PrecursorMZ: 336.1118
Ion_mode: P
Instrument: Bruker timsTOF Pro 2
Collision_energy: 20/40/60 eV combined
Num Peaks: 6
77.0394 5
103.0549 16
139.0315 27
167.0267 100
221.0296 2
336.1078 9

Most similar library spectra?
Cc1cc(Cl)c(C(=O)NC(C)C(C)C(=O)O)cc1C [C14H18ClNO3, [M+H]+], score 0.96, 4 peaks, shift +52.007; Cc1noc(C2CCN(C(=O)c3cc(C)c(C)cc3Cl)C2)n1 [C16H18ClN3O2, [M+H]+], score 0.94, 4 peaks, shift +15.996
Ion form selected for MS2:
[M+H]+
exact_mass_neutral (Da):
335.1037
MolecularFormula:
C16H18ClN3O3
Parent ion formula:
C16H19ClN3O3+
What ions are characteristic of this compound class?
77.0394 = phenyl
Key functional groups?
amide; benzene ring; piperidine; aryl chloride
What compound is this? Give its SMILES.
Cc1cc(C(=O)N2CCC(c3n[nH]c(=O)o3)CC2)c(C)cc1Cl
Identity:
5-[1-(4-chloro-2,5-dimethylbenzoyl)piperidin-4-yl]-2,3-dihydro-1,3,4-oxadiazol-2-one
